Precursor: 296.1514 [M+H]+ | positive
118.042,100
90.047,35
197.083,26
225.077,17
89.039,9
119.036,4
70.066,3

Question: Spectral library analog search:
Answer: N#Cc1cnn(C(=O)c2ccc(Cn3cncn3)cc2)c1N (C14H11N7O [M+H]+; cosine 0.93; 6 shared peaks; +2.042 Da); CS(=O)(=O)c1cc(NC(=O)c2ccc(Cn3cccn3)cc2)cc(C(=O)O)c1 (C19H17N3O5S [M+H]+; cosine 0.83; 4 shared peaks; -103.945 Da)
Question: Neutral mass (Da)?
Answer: 295.1433
Question: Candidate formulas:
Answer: C16H17N5O (+2.8 ppm), C12H25NO5S (-4.1 ppm), C8H21N7O3S (+5.0 ppm), C11H23FN3O3P (-6.7 ppm); 20 CHNOPSFCl formulas within 10 ppm
Question: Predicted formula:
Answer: C16H17N5O
Question: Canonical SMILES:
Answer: N#Cc1cnn(C(=O)c2ccc(CN3CCCC3)cc2)c1N
Question: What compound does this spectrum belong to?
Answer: 5-amino-1-{4-[(pyrrolidin-1-yl)methyl]benzoyl}-1H-pyrazole-4-carbonitrile
Question: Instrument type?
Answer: Bruker timsTOF Pro 2
Question: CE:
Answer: 40 eV
Question: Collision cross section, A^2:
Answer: 170.2
